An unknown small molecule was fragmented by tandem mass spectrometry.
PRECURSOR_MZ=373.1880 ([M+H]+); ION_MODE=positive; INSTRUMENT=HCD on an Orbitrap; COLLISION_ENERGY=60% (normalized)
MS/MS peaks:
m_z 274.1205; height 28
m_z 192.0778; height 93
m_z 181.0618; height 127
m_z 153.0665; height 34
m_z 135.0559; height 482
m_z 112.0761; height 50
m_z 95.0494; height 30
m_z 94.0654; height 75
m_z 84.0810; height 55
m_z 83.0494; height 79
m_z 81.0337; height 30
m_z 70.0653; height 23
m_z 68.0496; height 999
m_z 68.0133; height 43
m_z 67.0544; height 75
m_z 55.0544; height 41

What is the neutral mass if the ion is [M+H]+? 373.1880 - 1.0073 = 372.1807 Da.
36 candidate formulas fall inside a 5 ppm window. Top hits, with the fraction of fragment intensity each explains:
C16H25FN4O5 -0.5 ppm, 100%
C12H24N10O2S +0.8 ppm, 100%
C19H24N4O4 +2.6 ppm, 100%
C14H25ClN8O2 +4.9 ppm, 100%
Tied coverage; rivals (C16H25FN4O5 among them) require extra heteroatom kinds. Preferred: C19H24N4O4, +2.6 ppm, RDBE 10.
My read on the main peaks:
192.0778 C9H10N3O2+, loss of C10H15NO2
181.0618 C8H9N2O3+, loss of C11H16N2O
135.0559 C7H7N2O+, loss of C12H18N2O3
112.0761 C6H10NO+, loss of C13H15N3O3
94.0654 C6H8N+, loss of C13H17N3O4
84.0810 C5H10N+, loss of C14H15N3O4
83.0494 C5H7O+, loss of C14H18N4O3
68.0496 C4H6N+, loss of C15H19N3O4
67.0544 C5H7+, loss of C14H18N4O4
Fragment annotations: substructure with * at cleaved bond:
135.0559 *c1cc(=O)[nH]c(C2CC2)n1
112.0761 *N1CC2COCC2(*)C1
68.0496 *N1CCCC1
Our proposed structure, O=C(c1cc(=O)[nH]c(C2CC2)n1)N1CC2COCC2(C(=O)N2CCCC2)C1, matches the formula C19H24N4O4.
This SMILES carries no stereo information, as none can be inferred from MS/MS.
